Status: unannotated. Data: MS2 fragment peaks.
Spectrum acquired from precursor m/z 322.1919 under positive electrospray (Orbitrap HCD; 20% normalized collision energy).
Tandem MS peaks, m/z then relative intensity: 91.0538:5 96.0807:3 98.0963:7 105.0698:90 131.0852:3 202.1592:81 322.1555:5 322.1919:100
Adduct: [M+H]+
Formula: C20H23N3O
Smiles: Cc1ccccc1CN1CCCC(COc2cc(C#N)ccn2)C1
